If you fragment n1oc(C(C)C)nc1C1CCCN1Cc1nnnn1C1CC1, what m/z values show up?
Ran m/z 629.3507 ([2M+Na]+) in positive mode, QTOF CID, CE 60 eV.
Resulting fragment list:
  82.0647(11) = C5H8N+
  95.0608(100) = C5H7N2+
  97.0747(4)
  109.0768(11) = C6H9N2+
  131.0590(10) = C6H8N2Na+
  192.1239(15) = C9H14N5+
  194.1294(16) = C10H16N3O+
  203.1018(6)
  214.1082(8)
  216.1131(3)
  243.1233(5)
